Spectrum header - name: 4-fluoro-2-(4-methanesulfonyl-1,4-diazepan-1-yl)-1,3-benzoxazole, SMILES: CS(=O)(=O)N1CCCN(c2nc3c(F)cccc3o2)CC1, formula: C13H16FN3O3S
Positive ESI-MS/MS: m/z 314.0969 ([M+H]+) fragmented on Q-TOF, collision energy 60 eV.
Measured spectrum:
m/z (Th)	I	assignment
68.0503	30	C4H6N+
82.0659	23	C5H8N+
83.0297	15
98.0406	8
109.0328	11
111.0248	14
122.0403	8
126.0358	11
137.0275	15
138.0355	28	C7H5FNO+
151.0434	55
152.0420	100
164.0513	53	C9H7FNO+
165.0469	75	C8H6FN2O+
167.0621	38	C8H8FN2O+
175.0873	11
177.0830	21	C10H10FN2+
179.0619	46	C9H8FN2O+
191.0624	15	C10H8FN2O+
193.0777	17	C10H10FN2O+
Collision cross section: 161.5
